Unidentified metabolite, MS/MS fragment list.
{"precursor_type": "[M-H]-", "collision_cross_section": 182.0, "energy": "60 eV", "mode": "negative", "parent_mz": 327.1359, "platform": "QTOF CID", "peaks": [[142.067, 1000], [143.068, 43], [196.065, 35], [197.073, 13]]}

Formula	C18H20N2O4
Smiles	Cc1cc(C(=O)N(CC(=O)O)C2CCOCC2)c2ccccc2n1
